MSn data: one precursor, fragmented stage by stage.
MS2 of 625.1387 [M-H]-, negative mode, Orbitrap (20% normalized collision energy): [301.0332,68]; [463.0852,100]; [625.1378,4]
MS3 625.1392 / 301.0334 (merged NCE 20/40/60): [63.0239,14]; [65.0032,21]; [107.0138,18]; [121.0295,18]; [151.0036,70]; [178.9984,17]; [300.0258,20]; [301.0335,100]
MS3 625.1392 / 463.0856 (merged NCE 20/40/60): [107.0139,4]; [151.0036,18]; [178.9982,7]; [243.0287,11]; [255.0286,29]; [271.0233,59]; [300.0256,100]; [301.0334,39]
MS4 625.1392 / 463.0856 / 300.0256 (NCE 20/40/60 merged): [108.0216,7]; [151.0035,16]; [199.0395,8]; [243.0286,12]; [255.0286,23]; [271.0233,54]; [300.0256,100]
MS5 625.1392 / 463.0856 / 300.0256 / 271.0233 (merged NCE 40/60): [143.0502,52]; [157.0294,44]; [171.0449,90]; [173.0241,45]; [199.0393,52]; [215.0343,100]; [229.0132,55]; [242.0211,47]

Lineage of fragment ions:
C27H29O17-, minus C12H20O10 gives C15H9O7-
C27H29O17-, minus C6H10O5 gives C21H19O12-, minus C6H11O5 gives C15H8O7-, minus CHO gives C14H7O6-
formula: C27H30O17
class: Phenylpropanoids and polyketides > Flavonoids > Flavonoid glycosides
np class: Shikimates and Phenylpropanoids / Flavonoids / Flavonols
name: Quercetin 3,4'-diglucoside
smiles: O=c1c(OC2OC(CO)C(O)C(O)C2O)c(-c2ccc(OC3OC(CO)C(O)C(O)C3O)c(O)c2)oc2cc(O)cc(O)c12
reported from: Crocus antalyensis, Allium cepa and others
